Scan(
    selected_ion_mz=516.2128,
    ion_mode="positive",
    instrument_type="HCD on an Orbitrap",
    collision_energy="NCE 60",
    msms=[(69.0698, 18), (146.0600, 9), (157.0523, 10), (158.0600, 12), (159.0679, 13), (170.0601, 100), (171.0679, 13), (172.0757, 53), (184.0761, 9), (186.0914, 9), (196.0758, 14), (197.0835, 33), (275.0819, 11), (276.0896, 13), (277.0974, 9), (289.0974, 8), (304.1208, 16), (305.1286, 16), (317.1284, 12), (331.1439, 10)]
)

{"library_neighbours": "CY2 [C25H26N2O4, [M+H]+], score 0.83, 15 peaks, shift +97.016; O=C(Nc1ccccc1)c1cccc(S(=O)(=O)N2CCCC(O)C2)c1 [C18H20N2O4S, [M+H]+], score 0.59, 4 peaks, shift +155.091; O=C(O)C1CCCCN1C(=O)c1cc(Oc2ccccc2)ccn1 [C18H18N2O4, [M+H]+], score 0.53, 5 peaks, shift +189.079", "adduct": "[M]+", "formula": "C29H30N3O6+", "fragments": "304.1208 C19H16N2O2+; 197.0835 C13H11NO+; 172.0757 C11H10NO+; 170.0601 C11H8NO+; 69.0698 C5H9+", "groups": "imide; aniline nitrogen; benzene ring", "smiles": "C(C=Cc1oc2ccccc2[n+]1CCCCCC(=O)ON1C(=O)CCC1=O)=C1Oc2ccccc2N1CC", "name": "CY2-SE"}
